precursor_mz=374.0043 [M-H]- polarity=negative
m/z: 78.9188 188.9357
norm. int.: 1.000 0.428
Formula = C14H15BrFNO5
Fragments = 188.9357 C6H3BrFO-; 78.9188 Br-
Smiles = O=C(O)CC1CN(C(=O)COc2ccc(Br)cc2F)CCO1
Instrument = Bruker timsTOF Pro 2
Collision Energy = 60 eV
Ccs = 176.4
